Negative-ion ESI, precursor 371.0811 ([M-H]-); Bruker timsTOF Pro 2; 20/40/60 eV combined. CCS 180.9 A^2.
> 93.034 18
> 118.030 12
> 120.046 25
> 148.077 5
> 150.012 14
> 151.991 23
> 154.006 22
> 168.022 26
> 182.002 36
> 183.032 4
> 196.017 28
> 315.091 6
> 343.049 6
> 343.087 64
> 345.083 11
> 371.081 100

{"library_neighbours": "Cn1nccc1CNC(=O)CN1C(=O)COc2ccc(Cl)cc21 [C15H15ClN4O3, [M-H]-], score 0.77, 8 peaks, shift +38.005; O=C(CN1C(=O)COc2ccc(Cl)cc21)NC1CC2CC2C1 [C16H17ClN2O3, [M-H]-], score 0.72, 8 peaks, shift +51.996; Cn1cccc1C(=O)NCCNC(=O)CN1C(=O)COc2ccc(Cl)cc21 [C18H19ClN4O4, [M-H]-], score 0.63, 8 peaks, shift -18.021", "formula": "C19H17ClN2O4", "smiles": "O=C(CN1C(=O)COc2ccc(Cl)cc21)NC1CCOc2ccccc21"}
